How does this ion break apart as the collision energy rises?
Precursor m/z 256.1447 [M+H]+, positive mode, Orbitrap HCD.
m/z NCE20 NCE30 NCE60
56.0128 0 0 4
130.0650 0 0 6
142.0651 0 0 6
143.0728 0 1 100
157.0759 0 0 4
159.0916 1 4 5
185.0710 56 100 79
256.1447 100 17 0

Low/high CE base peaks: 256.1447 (C15H18N3O+) / 143.0728 (C10H9N+).
Question: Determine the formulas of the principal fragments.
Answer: 185.0710 C11H9N2O+, 143.0728 C10H9N+
Question: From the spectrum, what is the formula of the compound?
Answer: C15H17N3O
Question: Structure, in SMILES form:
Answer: O=C(NCc1ccc2ncccc2c1)NCC1CC1
